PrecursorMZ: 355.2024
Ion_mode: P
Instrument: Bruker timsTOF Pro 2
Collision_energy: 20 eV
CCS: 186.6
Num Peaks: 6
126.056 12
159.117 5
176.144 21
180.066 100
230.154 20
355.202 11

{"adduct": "[M+H]+", "formula": "C21H26N2O3", "smiles": "Cc1ccc(C2CCCCN2C(=O)CCn2c(C)cc(O)cc2=O)cc1", "name": "4-hydroxy-6-methyl-1-{3-[2-(4-methylphenyl)piperidin-1-yl]-3-oxopropyl}-1,2-dihydropyridin-2-one"}
